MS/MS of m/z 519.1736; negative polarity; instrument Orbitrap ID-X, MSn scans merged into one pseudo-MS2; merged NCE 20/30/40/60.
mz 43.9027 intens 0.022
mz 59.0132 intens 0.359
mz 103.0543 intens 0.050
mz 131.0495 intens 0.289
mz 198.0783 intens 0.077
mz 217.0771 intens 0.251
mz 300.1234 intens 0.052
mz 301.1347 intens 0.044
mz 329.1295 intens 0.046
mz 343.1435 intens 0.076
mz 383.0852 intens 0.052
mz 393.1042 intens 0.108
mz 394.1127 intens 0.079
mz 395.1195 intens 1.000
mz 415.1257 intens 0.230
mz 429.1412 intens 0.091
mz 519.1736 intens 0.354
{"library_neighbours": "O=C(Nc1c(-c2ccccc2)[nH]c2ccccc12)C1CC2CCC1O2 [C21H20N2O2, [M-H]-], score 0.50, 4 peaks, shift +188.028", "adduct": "[M-H]-", "neutral_mass": "520.1821", "formula": "C26H27F3N2O6", "precursor_ion": "C26H26F3N2O6-", "class": "Indoles and derivatives / N-alkylindoles", "smiles": "CC(C)(CO)c1cc2cc(NC(=O)C3(c4ccc5c(c4)OC(F)(F)O5)CC3)c(F)cc2n1CC(O)CO", "name": "Tezacaftor"}
